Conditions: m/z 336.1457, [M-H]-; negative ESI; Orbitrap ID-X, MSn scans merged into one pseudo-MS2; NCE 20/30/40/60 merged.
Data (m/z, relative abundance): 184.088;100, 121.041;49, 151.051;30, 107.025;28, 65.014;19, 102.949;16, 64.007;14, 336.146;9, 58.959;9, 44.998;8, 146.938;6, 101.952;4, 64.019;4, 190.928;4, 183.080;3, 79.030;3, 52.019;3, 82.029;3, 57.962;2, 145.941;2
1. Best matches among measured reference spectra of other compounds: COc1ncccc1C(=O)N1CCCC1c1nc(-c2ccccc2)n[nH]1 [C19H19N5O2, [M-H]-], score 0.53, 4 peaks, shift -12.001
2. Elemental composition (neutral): C18H19N5O2
3. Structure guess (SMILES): o1ncc(C(=O)NCCn2nc(-c3ccccn3)cc2C2CC2)c1C
